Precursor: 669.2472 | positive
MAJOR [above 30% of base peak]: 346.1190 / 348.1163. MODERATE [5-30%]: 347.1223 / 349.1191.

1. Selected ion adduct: [2M+Na]+
2. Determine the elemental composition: C17H22ClNO3
3. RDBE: 7
4. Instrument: Bruker timsTOF Pro 2
5. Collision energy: 40 eV
6. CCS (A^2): 253.6
